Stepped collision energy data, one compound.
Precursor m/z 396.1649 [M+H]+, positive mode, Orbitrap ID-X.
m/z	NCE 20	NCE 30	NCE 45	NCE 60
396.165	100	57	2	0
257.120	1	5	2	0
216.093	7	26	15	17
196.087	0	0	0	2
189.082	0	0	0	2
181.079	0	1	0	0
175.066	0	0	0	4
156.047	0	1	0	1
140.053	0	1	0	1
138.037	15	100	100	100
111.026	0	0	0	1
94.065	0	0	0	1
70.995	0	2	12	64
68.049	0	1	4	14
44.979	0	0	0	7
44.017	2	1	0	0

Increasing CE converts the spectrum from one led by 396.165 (C21H23FN5S+) to one led by 138.037 (C7H8NS+).
1. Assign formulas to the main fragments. 216.093 C12H11FN3+, 138.037 C7H8NS+, 68.049 C4H6N+
2. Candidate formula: C21H22FN5S
3. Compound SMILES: n1cnc(N2CCN(Cc3csc(C4CC4)n3)CC2)c(F)c1-c1ccccc1
